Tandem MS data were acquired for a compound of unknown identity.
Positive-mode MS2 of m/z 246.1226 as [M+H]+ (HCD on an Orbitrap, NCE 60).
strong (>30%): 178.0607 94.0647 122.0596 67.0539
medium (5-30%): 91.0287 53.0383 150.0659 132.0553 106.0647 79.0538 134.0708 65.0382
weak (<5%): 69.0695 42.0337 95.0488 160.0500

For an [M+H]+ ion, the uncharged species has mass 246.1226 - 1.0073 = 245.1153 Da.
Got 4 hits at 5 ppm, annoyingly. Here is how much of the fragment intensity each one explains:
C8H15F4N3O +0.8 ppm, 3%
C8H16ClN7 -1.0 ppm, 44%
C10H19ClF3N -2.0 ppm, 0%
C13H15N3O2 -4.5 ppm, 100%
Top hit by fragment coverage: C13H15N3O2 [-4.5 ppm, RDBE 8]
Fragments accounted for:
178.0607 C8H8N3O2+, loss of C5H8
150.0659 C7H8N3O+, loss of C6H8O
134.0708 C7H8N3+, loss of C6H8O2
132.0553 C7H6N3+, loss of C6H10O2
69.0695 C5H9+, loss of C8H7N3O2
67.0539 C5H7+, loss of C8H9N3O2
53.0383 C4H5+, loss of C9H11N3O2
Possible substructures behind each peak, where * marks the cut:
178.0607 *n1ncc2c(C(=O)O)cc(C)nc21
134.0708 *c1cc(C)nc2c1cnn2*
132.0553 *c1cc(C)nc2c1cnn2*
69.0695 *C1CCCC1
Final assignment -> 1-cyclopentyl-6-methyl-1H-pyrazolo[3,4-b]pyridine-4-carboxylic acid, C13H15N3O2, n1cc2c(C(=O)O)cc(C)nc2n1C1CCCC1
